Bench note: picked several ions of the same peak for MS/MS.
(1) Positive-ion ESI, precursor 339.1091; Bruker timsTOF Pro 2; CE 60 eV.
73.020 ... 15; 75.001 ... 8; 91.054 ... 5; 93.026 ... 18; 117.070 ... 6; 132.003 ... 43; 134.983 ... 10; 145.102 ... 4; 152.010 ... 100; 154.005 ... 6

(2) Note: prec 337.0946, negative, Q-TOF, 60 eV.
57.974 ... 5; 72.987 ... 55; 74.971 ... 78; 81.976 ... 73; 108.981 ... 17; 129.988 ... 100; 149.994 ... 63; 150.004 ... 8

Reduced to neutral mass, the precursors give 338.1018 from 339.1091 as [M+H]+, 338.1019 from 337.0946 as [M-H]-.
{"formula": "C15H16F2N4OS", "fragments": "from the [M+H]+ precursor, 154.005 C5H4N3OS+; 152.010 C3H4F2N3S+; 134.983 C3HF2N2S+; 117.070 C9H9+; 91.054 C7H7+", "smiles": "O=C(NCC1CCCc2ccccc21)Nc1nnc(C(F)F)s1"}
